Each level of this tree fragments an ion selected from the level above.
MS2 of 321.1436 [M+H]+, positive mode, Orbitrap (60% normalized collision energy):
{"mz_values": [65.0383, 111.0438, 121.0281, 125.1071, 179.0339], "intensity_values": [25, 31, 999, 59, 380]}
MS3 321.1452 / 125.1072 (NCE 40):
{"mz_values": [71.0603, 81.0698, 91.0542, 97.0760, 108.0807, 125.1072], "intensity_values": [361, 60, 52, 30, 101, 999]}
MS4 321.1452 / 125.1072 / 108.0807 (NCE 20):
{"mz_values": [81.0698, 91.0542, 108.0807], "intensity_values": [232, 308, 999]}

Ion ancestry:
C16H21N2O5+, minus C9H8O5 gives C7H13N2+, minus H3N gives C7H10N+
1. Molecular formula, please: C16H20N2O5
2. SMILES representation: NC(=O)C1CCCC(NC(=O)c2ccc(OCC(=O)O)cc2)C1
